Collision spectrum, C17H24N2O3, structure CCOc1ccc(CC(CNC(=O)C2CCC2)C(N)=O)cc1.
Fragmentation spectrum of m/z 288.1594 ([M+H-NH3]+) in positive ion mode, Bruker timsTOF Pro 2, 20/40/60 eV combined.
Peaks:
77.0384 [10] = C6H5+
79.0543 [6] = C6H7+
100.0762 [14] = C5H10NO+
103.0546 [4] = C8H7+
105.0703 [23] = C8H9+
107.0495 [48] = C7H7O+
115.0543 [3] = C9H7+
133.0649 [27] = C9H9O+
135.0808 [30] = C9H11O+
161.0598 [12] = C10H9O2+
161.0971 [2] = C11H13O+
177.0913 [5] = C11H13O2+
189.0917 [100] = C12H13O2+
206.1179 [11] = C12H16NO2+
288.1608 [3] = C17H22NO3+
CCS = 168.4
